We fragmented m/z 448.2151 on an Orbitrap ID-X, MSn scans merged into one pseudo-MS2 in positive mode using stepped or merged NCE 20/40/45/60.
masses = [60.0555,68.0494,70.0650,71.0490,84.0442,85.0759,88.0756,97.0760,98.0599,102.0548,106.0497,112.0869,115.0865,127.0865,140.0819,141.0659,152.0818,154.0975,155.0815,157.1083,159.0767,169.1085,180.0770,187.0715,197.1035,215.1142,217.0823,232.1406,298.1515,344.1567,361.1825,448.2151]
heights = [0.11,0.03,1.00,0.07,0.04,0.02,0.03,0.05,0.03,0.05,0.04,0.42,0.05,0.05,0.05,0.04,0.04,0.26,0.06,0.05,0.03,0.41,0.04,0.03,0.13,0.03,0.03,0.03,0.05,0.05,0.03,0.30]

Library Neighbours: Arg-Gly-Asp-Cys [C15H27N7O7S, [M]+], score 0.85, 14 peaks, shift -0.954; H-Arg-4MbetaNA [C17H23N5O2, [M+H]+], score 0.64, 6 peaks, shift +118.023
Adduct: [M+H]+
Formula: C16H29N7O8
Fragments: 169.1085 C7H13N4O+, 112.0869 C5H10N3+, 70.0650 C4H8N+
Name: Arg-gly-glu-ser
Smiles: C(CC(NC(=O)CNC(=O)C(N)CCCN=C(N)N)C(=O)NC(CO)C(=O)O)C(=O)O
